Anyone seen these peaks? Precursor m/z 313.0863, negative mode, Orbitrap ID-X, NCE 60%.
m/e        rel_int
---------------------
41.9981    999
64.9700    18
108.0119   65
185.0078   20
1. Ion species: [M-H]-
2. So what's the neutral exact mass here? 314.0936
3. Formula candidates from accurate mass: C13H18N2O5S (-0.2 ppm), C9H14F4N6S (-0.3 ppm), C13H24ClFOS2 (-1.7 ppm), C21H14O3 (-2.3 ppm), C14H14N6OS (-4.5 ppm); 29 CHNOPSFCl formulas within 5 ppm
4. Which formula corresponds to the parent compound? C13H18N2O5S
5. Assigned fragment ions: 108.0119 C2H6NO2S-, 41.9981 CNO-
6. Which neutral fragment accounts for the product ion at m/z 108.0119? C11H11NO3
7. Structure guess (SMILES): O=S(=O)(c1cccc(C(=O)NCC(C)C(=O)O)c1)N(C)C
